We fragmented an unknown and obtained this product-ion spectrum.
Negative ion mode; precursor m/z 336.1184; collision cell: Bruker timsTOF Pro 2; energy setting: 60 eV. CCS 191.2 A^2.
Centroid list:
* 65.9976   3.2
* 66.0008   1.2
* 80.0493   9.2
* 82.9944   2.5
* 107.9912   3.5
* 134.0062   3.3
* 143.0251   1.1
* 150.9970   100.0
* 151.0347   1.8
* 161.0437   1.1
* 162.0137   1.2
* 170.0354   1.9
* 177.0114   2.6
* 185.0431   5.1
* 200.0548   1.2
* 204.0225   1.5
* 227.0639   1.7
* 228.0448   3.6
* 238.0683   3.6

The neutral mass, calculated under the [M-H]- assumption, is 336.1184 + 1.0073 = 337.1257 Da.
Taking C19H19N3OS from the 58 candidates at 10 ppm (+2.4 ppm error, RDBE 12).
Main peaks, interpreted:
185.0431 C12H9S-, loss of C7H9N3O
150.9970 C6H3N2OS-, loss of C13H15N
134.0062 C7H4NS-, loss of C12H14N2O
107.9912 C5H2NS-, loss of C14H16N2O
80.0493 C5H6N-, loss of C14H12N2OS
Cleaved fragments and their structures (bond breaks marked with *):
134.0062 *c1nc2c(s1)CC(*)CC2
80.0493 *C1(C#N)CCC1
Confirmed: N#CC1(C(=O)Nc2nc3c(s2)CC(c2ccccc2)CC3)CCC1 (C19H19N3OS).
